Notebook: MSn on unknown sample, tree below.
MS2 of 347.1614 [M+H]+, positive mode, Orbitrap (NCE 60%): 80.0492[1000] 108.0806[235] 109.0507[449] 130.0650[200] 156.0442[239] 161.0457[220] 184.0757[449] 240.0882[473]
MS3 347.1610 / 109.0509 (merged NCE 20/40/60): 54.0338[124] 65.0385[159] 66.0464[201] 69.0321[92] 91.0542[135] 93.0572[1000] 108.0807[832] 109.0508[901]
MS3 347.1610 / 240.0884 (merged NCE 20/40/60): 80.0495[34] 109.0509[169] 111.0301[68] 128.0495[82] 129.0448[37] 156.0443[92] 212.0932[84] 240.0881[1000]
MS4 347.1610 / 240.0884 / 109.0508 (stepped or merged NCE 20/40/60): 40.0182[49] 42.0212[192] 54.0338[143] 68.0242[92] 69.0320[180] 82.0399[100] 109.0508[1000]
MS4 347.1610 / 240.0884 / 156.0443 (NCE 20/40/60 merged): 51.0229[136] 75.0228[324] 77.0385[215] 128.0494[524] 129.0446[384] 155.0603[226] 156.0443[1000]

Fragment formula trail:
C19H19N6O+, minus C7H9N gives C12H10N5O+, minus C2H4N4 gives C10H6NO+
- Candidate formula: C19H18N6O
- Output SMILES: CC1=C(C(=O)Nc2ccccc2C)C(c2cccnc2)n2ncnc2N1
- Any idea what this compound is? 5-methyl-N-(2-methylphenyl)-7-(pyridin-3-yl)-4,7-dihydro[1,2,4]triazolo[1,5-a]pyrimidine-6-carboxamide
